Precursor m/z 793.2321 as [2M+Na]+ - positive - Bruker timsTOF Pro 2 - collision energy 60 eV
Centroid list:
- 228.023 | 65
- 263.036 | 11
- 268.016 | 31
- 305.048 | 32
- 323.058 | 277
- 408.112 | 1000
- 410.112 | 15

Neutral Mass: 385.1209
Formula: C18H19N5O3S
